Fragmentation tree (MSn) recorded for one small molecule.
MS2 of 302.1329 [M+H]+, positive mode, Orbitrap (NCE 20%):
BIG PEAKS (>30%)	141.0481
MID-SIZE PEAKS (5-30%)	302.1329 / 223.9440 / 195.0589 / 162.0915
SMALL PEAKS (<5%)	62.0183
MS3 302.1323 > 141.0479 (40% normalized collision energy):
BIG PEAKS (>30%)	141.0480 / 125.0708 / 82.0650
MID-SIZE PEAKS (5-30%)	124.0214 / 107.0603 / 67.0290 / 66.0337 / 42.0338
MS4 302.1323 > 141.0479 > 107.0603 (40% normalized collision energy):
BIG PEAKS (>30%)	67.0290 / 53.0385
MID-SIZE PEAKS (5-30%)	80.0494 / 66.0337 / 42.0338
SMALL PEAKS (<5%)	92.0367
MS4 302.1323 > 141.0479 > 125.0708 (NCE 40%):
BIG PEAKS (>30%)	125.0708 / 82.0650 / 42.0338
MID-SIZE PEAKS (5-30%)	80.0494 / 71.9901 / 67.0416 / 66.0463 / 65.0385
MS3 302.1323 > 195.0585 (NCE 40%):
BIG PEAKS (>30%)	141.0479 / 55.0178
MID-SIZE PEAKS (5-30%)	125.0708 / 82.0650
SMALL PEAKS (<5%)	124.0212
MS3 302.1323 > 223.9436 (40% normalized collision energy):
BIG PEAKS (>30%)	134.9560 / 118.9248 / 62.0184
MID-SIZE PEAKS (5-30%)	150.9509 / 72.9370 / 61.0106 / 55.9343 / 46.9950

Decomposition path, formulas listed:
C16H20N3OS+ -(C10H11NO)-> C6H9N2S+ -(H2S)-> C6H7N2+
C16H20N3OS+ -(C7H9N)-> C9H11N2OS+
{"formula": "C16H19N3OS", "name": "3-[(4,6-dimethyl-2-pyrimidinyl)sulfanyl]-N-(3-methylphenyl)propanamide", "smiles": "Cc1cccc(NC(=O)CCSc2nc(C)cc(C)n2)c1"}
